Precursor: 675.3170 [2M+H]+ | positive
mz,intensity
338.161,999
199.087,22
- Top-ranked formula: C18H19N5O2
- Best-matching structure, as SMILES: c1cc(C(=O)NCc2nnc(C3CC3)o2)ccc1-n1nc(C)cc1C
- Instrument: Bruker timsTOF Pro 2
- Collision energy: 20 eV
- Collision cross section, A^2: 261.7
